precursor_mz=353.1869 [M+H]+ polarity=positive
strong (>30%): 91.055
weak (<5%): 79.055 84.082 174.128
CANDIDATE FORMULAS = C21H24N2O3 (+2.6 ppm), C11H22F6N6 (-3.9 ppm), C18H28ClF3O (+4.4 ppm), C14H21FN8O2 (+7.0 ppm); 47 CHNOPSFCl formulas within 10 ppm
FORMULA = C21H24N2O3
FRAGMENTS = 91.055 C7H7+
SMILES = O=C(NC(C(=O)O)c1ccccc1)C1CCCN(Cc2ccccc2)C1
INSTRUMENT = Bruker timsTOF Pro 2
COLLISION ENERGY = 60 eV
CCS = 188.2
